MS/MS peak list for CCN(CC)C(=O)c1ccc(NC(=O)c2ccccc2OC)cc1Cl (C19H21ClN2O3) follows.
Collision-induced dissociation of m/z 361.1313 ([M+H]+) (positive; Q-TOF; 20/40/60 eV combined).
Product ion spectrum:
# 30-100%
135.045, 361.132
# 5-30%
77.039, 288.042
# 0-5%
72.044, 79.054, 92.026, 100.076, 154.006
Ion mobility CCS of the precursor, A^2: 189.0
